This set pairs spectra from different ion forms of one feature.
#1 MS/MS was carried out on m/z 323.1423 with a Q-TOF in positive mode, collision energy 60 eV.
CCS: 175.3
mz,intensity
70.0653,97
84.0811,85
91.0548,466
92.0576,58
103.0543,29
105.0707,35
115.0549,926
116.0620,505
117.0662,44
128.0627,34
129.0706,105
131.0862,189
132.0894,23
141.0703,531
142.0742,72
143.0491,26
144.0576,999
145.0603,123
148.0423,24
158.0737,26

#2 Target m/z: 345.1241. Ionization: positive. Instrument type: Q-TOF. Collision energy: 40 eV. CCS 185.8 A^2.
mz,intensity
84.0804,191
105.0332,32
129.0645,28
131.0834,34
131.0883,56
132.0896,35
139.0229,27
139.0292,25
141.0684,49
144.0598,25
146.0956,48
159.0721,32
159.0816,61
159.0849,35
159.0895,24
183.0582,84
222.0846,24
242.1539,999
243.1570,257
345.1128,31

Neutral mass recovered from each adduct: 322.1350 from 323.1423 as [M+H]+; 322.1349 from 345.1241 as [M+Na]+.
1. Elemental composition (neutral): C16H22N2O3S
2. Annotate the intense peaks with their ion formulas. from the [M+H]+ precursor, 144.0576 C10H8O+, 141.0703 C11H9+, 116.0620 C9H8+, 115.0549 C9H7+, 91.0548 C7H7+
3. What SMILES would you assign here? C1CC(CS(N)(=O)=O)N(C(=O)C2CC2c2ccccc2C)C1
